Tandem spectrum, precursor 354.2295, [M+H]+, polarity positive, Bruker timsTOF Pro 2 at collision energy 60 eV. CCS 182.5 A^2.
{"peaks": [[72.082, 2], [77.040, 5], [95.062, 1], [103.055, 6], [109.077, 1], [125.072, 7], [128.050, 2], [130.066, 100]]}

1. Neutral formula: C20H27N5O
2. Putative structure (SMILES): CCN1CCOC(CNCc2cccc3[nH]ccc23)C1c1cnn(C)c1
